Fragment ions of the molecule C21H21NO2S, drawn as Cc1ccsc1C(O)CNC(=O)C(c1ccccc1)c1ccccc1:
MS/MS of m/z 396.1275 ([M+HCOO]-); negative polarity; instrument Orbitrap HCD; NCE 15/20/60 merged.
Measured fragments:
41.998 (4) = CNO-
44.998 (81)
84.009 (3) = C3H2NO2-
97.011 (5) = C5H5S-
154.032 (2) = C7H8NOS-
165.070 (3) = C13H9-
167.086 (100) = C13H11-
182.027 (70) = C8H8NO2S-
252.102 (14) = C16H14NO2-
350.121 (83) = C21H20NO2S-
